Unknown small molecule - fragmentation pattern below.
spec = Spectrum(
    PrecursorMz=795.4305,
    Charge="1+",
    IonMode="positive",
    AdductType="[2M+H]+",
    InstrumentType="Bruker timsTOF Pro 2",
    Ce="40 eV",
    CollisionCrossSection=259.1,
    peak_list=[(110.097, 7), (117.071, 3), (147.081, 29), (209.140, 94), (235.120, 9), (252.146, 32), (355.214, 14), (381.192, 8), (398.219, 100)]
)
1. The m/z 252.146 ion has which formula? C11H18N5O2+
2. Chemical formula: C21H27N5O3
3. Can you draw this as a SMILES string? N(Cc1ccc2c(c1)COCC2)C(=O)N1CCC(C2CC2)C1c1n[nH]c(=O)n1C
